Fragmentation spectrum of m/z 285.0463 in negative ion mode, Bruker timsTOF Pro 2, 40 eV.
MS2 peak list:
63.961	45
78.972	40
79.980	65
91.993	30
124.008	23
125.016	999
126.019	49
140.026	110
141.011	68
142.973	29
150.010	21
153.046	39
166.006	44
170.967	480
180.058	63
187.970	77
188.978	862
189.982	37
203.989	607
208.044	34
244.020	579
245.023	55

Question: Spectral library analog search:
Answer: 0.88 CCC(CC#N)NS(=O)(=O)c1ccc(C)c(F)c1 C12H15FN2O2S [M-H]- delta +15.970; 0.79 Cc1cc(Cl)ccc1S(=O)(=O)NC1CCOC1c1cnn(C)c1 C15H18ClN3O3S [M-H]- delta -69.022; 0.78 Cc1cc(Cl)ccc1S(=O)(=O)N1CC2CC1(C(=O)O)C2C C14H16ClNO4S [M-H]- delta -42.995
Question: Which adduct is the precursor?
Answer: [M-H]-
Question: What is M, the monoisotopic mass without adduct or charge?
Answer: 286.0543
Question: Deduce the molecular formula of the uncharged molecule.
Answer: C12H15ClN2O2S
Question: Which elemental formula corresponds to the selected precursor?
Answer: C12H14ClN2O2S-
Question: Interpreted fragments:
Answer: 244.020 C10H11ClNO2S-; 203.989 C7H7ClNO2S-; 188.978 C7H6ClO2S-; 187.970 C7H5ClO2S-; 170.967 C7H4ClOS-; 125.016 C7H6Cl-; 79.980 H2NO2S-; 63.961 O2S-
Question: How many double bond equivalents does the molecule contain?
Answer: 6
Question: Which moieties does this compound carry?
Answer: nitrile; sulfonamide; benzene ring; aryl chloride
Question: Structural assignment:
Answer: CCC(CC#N)NS(=O)(=O)c1ccc(Cl)cc1C
